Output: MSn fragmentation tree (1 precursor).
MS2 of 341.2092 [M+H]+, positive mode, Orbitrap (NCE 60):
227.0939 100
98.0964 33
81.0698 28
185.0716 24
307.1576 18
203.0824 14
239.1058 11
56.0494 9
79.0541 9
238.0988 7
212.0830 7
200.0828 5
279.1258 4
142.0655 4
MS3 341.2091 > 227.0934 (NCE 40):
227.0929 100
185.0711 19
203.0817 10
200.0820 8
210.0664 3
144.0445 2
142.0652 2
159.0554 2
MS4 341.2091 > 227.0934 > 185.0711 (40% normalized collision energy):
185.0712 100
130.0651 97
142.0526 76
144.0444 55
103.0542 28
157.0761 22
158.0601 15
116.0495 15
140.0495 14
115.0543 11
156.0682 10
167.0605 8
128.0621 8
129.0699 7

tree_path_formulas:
C18H25N6O+ -(C6H14N2)-> C12H11N4O+ -(CH2N2)-> C11H9N2O+
{"formula": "C18H24N6O", "smiles": "Cc1cccc(Nc2nc(NC3CCCCC3N)ncc2C(N)=O)c1"}
